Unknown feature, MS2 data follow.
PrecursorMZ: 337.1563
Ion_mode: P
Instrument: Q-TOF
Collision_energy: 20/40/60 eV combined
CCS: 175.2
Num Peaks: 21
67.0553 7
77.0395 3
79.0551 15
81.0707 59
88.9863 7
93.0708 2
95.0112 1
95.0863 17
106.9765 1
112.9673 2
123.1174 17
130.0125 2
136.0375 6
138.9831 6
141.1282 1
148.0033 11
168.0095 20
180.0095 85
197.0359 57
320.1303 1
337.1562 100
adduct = [M+H]+
neutral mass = 336.1483
formula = C15H23F3N2OS
smiles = C1CCCC(C(CCO)NCc2sc(C)nc2C(F)(F)F)C1
